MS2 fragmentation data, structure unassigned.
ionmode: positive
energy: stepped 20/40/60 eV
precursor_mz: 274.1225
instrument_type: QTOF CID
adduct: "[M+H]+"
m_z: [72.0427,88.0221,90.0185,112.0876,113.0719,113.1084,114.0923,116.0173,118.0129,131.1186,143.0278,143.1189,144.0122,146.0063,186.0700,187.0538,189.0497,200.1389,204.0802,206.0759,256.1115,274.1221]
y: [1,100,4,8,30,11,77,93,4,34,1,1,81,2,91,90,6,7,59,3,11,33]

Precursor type [M+H]+; M(neutral) = 274.1225 - 1.0073 = 273.1152 Da.
Candidate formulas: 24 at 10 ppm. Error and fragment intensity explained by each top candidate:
C9H13F2N7O +0.9 ppm, 56%
C11H19N3O3S +1.9 ppm, 98%
C6H20ClN7OS +5.0 ppm, 65%
C8H17F2N3O5 +5.8 ppm, 78%
The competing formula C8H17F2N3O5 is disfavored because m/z 88.0221, explained by C11H19N3O3S as C3H6NS+, is not a subformula ion of it.
Formula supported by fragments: C11H19N3O3S, +1.9 ppm, RDBE 4.
Assigned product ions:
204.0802 C7H14N3O2S+, loss of C4H6O
187.0538 C7H11N2O2S+, loss of C4H9NO
186.0700 C7H12N3OS+, loss of C4H8O2
144.0122 C5H6NO2S+, loss of C6H14N2O
131.1186 C6H15N2O+, loss of C5H5NO2S
116.0173 C4H6NOS+, loss of C7H14N2O2
114.0923 C6H12NO+, loss of C5H8N2O2S
113.0719 C5H9N2O+, loss of C6H11NO2S
88.0221 C3H6NS+, loss of C8H14N2O3
Q: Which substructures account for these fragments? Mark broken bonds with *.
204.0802 *NCCNC(=O)CN1CSCC1=O
187.0538 *CCNC(=O)CN1CSCC1=O
144.0122 *C(=O)CN1CSCC1=O
131.1186 *NCCNC(=O)C(C)C
Taken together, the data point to S1CC(=O)N(CC(=O)NCCNC(=O)C(C)C)C1 (C11H19N3O3S).
